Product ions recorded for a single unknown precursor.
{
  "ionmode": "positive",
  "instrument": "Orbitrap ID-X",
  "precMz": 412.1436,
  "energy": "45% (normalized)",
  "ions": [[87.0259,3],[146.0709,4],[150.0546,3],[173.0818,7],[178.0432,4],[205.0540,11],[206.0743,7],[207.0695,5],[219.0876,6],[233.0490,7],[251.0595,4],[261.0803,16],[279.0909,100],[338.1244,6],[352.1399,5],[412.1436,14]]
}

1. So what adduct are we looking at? [M+H]+
2. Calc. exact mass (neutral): 411.1365
3. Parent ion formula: C20H22N5O3S+
4. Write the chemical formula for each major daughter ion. 352.1399 C18H18N5O3+; 338.1244 C17H16N5O3+; 261.0803 C12H13N4OS+; 233.0490 C10H9N4OS+; 207.0695 C9H11N4S+; 205.0540 C9H9N4S+; 173.0818 C9H9N4+; 150.0546 C8H8NO2+
5. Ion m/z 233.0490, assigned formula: C10H9N4OS+
6. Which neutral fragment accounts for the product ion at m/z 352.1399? C2H4S
7. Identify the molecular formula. C20H21N5O3S
8. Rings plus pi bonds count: 13
9. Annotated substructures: amide, aniline nitrogen, thioether, benzene ring, pyrazole
10. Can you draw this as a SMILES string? Cc1cn2nc(C(=O)Nc3ccc4c(c3)OCCO4)cc2c(N2CCSCC2)n1
